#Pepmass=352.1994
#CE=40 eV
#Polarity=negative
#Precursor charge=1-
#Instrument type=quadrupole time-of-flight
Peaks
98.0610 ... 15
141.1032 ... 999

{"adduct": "[M+HCOO]-", "formula": "C15H25N5O2", "fragments": "141.1032 C7H13N2O-", "smiles": "CC1CCC(C(N)=O)CN1C(=O)Nc1cnn(C(C)(C)C)c1", "name": "N1-(1-tert-butyl-1H-pyrazol-4-yl)-6-methylpiperidine-1,3-dicarboxamide"}
